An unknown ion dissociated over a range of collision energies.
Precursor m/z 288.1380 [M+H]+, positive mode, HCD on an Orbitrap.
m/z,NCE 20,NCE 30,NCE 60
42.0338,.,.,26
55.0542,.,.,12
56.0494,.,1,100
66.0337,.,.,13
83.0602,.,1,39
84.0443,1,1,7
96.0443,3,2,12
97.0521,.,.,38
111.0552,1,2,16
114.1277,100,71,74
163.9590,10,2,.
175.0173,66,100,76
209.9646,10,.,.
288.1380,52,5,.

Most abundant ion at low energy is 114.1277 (C7H16N+); at high energy it is 56.0494 (C3H6N+).
Question: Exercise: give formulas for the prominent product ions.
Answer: 175.0173 C5H7N2O3S+, 114.1277 C7H16N+, 111.0552 C5H7N2O+, 97.0521 C5H7NO+, 96.0443 C5H6NO+, 83.0602 C4H7N2+, 66.0337 C4H4N+, 56.0494 C3H6N+
Question: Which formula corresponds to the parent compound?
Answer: C12H21N3O3S
Question: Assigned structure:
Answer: O=S(=O)(NCc1ocnc1C)N1CCC(CC)CC1
